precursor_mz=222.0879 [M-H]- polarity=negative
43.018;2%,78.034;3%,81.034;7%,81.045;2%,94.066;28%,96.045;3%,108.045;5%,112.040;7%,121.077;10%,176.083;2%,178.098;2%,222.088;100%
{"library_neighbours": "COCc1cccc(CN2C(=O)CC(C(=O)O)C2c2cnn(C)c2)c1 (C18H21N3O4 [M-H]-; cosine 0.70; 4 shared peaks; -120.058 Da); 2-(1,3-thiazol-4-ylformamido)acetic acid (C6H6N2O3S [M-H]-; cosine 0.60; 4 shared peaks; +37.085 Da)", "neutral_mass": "223.0957", "candidate_formulas": "C8H15F2N3S (-1.3 ppm), C5H14ClN7O (+1.5 ppm), C10H13N3O3 (-2.3 ppm)", "formula": "C10H13N3O3", "fragments": "121.077 C7H9N2-, 112.040 C5H6NO2-, 108.045 C6H6NO-, 81.034 C5H5O-", "smiles": "CN1C(=O)CC(C(=O)O)C1c1cnn(C)c1", "name": "1-methyl-2-(1-methyl-1H-pyrazol-4-yl)-5-oxopyrrolidine-3-carboxylic acid", "instrument": "Orbitrap ID-X", "collision_energy": "NCE 30%"}
